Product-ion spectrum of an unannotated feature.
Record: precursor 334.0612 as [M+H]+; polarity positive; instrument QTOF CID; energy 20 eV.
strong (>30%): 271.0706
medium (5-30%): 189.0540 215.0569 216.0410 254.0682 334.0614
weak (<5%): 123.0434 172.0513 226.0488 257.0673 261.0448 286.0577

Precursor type [M+H]+; M(neutral) = 334.0612 - 1.0073 = 333.0539 Da.
Accurate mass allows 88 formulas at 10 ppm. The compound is C13H11N5O4S (+2.2 ppm, 11 rings plus double bonds).
Here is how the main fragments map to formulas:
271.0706 C12H9N5O3+, loss of CH3OS
254.0682 C12H8N5O2+, loss of CH4O2S
Parts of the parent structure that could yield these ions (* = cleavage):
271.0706 *Cc1noc(-c2ccn(-c3cccc([N+](=O)[O-])c3)n2)n1
254.0682 *Cc1noc(-c2ccn(-c3cccc([N+](*)=O)c3)n2)n1
Record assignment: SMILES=CS(=O)Cc1noc(-c2ccn(-c3cccc([N+](=O)[O-])c3)n2)n1; formula=C13H11N5O4S
Note: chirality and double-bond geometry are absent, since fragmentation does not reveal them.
